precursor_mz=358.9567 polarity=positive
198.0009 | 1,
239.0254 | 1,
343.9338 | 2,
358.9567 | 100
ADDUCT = [M+H]+
FORMULA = C14H9Cl3N2OS
CLASS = Organooxygen compounds / Ethers
SMILES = CSc1nc2cc(Oc3cccc(Cl)c3Cl)c(Cl)cc2[nH]1
NAME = Triclabendazole
INSTRUMENT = Orbitrap ID-X
COLLISION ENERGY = NCE 20
